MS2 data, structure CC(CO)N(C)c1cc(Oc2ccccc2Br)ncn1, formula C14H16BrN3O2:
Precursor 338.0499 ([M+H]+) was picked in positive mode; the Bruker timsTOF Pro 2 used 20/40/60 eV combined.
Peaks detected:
81.046 | 16% = C4H5N2+
82.029 | 9%
173.071 | 7% = C10H9N2O+
198.987 | 8%
200.082 | 13% = C11H10N3O+
252.998 | 3%
280.009 | 32% = C11H11BrN3O+
292.009 | 3% = C12H11BrN3O+
338.051 | 100% = C14H17BrN3O2+
Collision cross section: 167.8
